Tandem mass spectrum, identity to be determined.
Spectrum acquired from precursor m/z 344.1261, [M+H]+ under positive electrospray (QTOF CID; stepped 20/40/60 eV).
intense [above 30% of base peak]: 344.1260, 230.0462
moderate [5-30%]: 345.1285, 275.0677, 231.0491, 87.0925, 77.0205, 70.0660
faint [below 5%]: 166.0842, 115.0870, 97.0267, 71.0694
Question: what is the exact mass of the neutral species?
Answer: 343.1177
Question: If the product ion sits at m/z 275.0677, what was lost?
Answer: C4H7N
Question: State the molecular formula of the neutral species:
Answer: C12H20F3N3O3S
Question: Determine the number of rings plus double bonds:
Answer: 3
Question: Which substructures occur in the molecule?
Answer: amide, secondary amine, sulfonamide, piperazine, pyrrolidine, trifluoromethyl
Question: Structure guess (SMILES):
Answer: O=C(C1CCCN1S(=O)(=O)CCC(F)(F)F)N1CCNCC1
